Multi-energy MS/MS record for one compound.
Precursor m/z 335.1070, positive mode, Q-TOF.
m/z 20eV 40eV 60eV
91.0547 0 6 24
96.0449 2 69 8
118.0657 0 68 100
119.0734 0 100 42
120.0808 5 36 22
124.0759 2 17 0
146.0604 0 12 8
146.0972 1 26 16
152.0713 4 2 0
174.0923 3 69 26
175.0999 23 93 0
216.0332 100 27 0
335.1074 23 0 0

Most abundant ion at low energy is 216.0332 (C8H10NO4S+); at high energy it is 118.0657 (C8H8N+).
- What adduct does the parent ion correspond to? [M+H]+
- Annotated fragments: 216.0332 C8H10NO4S+, 175.0999 C11H13NO+, 174.0923 C11H12NO+, 146.0972 C10H12N+, 146.0604 C9H8NO+, 120.0808 C8H10N+, 119.0734 C8H9N+, 118.0657 C8H8N+
- Which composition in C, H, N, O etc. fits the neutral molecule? C16H18N2O4S
- Compound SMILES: Cc1cc(CS(=O)(=O)C(C)C(=O)N2CCc3ccccc32)no1
